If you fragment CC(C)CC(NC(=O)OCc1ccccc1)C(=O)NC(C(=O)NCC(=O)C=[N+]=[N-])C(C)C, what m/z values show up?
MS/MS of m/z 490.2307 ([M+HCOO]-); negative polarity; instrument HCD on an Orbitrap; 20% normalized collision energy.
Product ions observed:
- Intense, above 30% of base peak: 336.1660
- Moderate, 5-30%: 141.0663, 155.0819, 236.1393, 308.1600
- Faint, below 5%: 166.0864, 221.1648, 254.1494
